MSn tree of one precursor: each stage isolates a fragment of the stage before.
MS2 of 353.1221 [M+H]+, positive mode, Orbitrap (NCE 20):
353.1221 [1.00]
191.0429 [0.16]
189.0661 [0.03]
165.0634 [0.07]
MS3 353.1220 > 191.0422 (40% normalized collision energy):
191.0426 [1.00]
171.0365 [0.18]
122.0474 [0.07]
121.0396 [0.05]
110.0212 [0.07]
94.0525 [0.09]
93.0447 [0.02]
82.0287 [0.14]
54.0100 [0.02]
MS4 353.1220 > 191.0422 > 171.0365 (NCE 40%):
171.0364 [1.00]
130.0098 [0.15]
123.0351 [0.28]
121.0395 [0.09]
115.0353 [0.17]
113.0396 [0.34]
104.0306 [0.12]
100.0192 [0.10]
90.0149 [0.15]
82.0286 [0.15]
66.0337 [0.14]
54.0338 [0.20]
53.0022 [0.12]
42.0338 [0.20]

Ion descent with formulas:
C16H16F3N4O2+ -(C9H10N2O)-> C7H6F3N2O+ -(FH)-> C7H5F2N2O+
Which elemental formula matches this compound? C16H15F3N4O2. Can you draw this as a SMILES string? Cc1nn(CC(F)(F)F)cc1C(=O)Nc1ccc2c(c1)C(=O)NCC2.
